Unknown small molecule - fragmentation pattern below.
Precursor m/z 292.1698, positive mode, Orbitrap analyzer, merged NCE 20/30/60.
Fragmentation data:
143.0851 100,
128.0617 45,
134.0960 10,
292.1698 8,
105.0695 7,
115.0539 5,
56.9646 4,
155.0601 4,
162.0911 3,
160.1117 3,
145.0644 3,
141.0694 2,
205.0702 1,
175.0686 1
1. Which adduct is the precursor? [M+H-H2O]+
2. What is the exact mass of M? 309.1729
3. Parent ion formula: C20H22NO+
4. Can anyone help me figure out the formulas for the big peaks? 143.0851 C11H11+; 134.0960 C9H12N+; 128.0617 C10H8+; 115.0539 C9H7+; 105.0695 C8H9+
5. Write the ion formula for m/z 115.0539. C9H7+
6. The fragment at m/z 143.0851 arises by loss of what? C9H11NO
7. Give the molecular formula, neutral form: C20H23NO2
8. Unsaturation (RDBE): 10
9. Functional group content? amide, alcohol, benzene ring
10. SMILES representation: Cc1cccc(CC(=O)NCC2(O)CCc3ccccc3C2)c1
